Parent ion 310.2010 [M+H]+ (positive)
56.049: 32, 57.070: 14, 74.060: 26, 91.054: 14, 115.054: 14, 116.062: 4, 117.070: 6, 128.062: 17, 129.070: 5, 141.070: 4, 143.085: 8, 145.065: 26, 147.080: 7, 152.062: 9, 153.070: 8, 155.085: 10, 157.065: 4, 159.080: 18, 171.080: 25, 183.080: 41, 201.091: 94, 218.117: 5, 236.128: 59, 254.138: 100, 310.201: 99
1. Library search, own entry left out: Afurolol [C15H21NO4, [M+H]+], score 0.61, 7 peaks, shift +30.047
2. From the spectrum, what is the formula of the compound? C17H27NO4
3. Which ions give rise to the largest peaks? 254.138 C13H20NO4+; 236.128 C13H18NO3+; 201.091 C13H13O2+
4. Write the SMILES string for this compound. CC(C)(C)NCC(O)COc1cccc2c1CC(O)C(O)C2
5. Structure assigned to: nadolol
6. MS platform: Orbitrap ID-X, MSn scans merged into one pseudo-MS2
7. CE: merged NCE 20/30/40/60
